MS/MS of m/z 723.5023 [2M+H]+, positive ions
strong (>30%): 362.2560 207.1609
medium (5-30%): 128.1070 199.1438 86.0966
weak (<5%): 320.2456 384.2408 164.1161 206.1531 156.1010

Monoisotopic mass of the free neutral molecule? 361.2478
Formula: C19H31N5O2
What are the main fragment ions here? 362.2560 C19H32N5O2+; 207.1609 C11H19N4+; 199.1438 C10H19N2O2+; 128.1070 C7H14NO+; 86.0966 C5H12N+
Structure, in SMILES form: C1CCC(c2nnc3n2CCN(C(=O)C(NC(C)=O)C(C)CC)C3C)C1
MS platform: Bruker timsTOF Pro 2
Collision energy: 60 eV
Collision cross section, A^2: 262.9
